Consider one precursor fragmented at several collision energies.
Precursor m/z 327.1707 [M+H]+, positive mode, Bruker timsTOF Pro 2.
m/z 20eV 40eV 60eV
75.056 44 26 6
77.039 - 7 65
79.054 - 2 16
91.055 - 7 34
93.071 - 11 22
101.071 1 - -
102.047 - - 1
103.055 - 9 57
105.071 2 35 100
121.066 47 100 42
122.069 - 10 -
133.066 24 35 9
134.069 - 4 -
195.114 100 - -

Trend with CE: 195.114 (C10H15N2O2+) dominant early, 105.071 (C8H9+) dominant late.
fragments	195.114 C10H15N2O2+; 133.066 C9H9O+; 121.066 C8H9O+; 105.071 C8H9+; 103.055 C8H7+; 93.071 C7H9+; 91.055 C7H7+; 79.054 C6H7+
formula	C19H22N2O3
smiles	Cc1ccc2c(c1)C(NC(=O)N(C)C(C)c1cccc(O)c1)CO2
